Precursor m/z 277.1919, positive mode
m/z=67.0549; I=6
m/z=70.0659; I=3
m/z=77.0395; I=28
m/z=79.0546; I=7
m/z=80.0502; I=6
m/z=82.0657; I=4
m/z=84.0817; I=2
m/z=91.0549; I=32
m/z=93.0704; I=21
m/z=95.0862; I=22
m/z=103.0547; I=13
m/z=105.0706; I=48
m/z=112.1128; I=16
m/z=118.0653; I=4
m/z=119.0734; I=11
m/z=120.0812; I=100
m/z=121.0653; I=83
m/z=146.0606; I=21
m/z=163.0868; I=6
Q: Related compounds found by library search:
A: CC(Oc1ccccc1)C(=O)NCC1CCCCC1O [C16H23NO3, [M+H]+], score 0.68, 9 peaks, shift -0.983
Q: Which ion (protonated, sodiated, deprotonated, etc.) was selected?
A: [M+H]+
Q: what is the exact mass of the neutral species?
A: 276.1838
Q: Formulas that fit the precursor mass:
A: C9H24N8S (+0.6 ppm), C16H24N2O2 (+3.1 ppm), C11H25ClN6 (+6.2 ppm), C13H28N2O2S (-9.1 ppm); 8 CHNOPSFCl formulas within 10 ppm
Q: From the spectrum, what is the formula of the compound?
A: C16H24N2O2
Q: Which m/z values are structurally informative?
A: 91.0549 = benzyl/tropylium, 77.0395 = phenyl
Q: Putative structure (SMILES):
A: CCC1(CNC(=O)NCc2cccc(CO)c2)CCC1
Q: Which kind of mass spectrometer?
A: Bruker timsTOF Pro 2
Q: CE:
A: 40 eV
Q: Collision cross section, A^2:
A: 169.5
